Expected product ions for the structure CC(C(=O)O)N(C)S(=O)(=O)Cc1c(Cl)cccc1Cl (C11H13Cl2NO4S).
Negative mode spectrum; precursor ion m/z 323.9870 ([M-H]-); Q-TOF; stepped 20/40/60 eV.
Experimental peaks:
- +++ [> 30 %]: 158.978
- ++ [5–30 %]: 102.056, 222.939, 323.986
